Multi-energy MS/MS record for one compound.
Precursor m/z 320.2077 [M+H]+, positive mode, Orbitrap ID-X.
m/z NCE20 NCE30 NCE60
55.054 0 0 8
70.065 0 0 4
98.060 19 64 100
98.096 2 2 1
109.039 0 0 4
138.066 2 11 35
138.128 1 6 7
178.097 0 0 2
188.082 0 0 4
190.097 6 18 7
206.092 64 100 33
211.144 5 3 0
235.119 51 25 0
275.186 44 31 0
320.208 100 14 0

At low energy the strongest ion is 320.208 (C16H26N5O2+), but at high energy 98.060 (C5H8NO+) outgrows it.
Q: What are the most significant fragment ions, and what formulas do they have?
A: 275.186 C15H23N4O+, 235.119 C11H15N4O2+, 206.092 C10H12N3O2+, 190.097 C10H12N3O+, 138.066 C6H8N3O+, 98.060 C5H8NO+
Q: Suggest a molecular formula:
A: C16H25N5O2
Q: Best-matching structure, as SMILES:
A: Cc1cc(=O)nc(N2CCC(C(N)=O)(N3CCCCC3)CC2)[nH]1
